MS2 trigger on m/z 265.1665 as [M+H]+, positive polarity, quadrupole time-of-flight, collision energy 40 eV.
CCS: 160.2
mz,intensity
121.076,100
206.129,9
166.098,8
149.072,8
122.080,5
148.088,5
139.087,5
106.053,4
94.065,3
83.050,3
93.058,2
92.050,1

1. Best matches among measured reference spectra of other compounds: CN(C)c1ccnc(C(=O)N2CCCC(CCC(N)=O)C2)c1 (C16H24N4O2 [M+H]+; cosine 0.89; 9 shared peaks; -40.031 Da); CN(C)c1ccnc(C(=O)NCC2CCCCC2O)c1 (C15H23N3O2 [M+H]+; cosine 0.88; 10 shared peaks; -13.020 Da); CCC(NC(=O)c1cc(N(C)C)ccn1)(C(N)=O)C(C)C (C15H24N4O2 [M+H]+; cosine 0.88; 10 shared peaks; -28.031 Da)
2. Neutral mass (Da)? 264.1586
3. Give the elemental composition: C13H20N4O2
4. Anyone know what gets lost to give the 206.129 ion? C2H5NO
5. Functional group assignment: amide; pyridine
6. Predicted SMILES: CN(C)c1ccnc(C(=O)NC(C)(C)CC(N)=O)c1
